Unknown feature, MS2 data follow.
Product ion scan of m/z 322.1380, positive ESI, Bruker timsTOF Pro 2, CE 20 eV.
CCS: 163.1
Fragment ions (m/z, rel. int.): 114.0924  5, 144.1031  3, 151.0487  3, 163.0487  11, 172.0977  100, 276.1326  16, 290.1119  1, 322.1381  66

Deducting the [M+H]+ adduct from the precursor gives 322.1380 - 1.0073 = 321.1307 Da.
42 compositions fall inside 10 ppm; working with C13H18F3N3O3 (+2.2 ppm; RDBE 5).
Key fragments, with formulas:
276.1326 C12H17F3N3O+, loss of formic acid (or H2O + CO) (CH2O2)
172.0977 C8H14NO3+, loss of C5H5F3N2
163.0487 C6H6F3N2+, loss of C7H13NO3
144.1031 C7H14NO2+, loss of C6H5F3N2O
114.0924 C6H12NO+, loss of C7H7F3N2O2
Note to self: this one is COCC1(C(=O)O)CCCN1Cc1nccn1CC(F)(F)F, C13H18F3N3O3.
